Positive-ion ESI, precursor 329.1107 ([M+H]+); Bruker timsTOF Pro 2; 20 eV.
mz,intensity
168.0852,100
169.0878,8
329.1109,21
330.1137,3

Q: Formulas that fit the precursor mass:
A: C13H20N4O2S2 (+2.0 ppm), C8H15F3N8OS (-2.3 ppm), C18H14F2N2O2 (+3.3 ppm), C13H20F3O4P (-5.2 ppm), C15H21ClN2O2S (+6.7 ppm); 69 CHNOPSFCl formulas within 10 ppm
Q: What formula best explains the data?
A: C13H20N4O2S2
Q: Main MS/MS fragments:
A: 168.0852 C9H14NS+
Q: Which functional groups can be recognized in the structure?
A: sulfonamide, pyrazole, thiazole
Q: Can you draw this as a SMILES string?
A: CC(NS(=O)(=O)c1cnn(C)c1)c1nc(C(C)(C)C)cs1
